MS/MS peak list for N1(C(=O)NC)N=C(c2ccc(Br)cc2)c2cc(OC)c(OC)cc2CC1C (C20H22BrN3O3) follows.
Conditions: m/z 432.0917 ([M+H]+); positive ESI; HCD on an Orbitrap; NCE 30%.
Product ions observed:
"Product m/z","Abund"
"177.0908","27"
"203.0938","8"
"204.1017","32"
"243.0874","20"
"276.1256","51"
"307.1074","66"
"321.1229","100"
"322.1308","85"
"336.1451","29"
"375.0697","21"
"401.0490","7"
"432.0906","44"
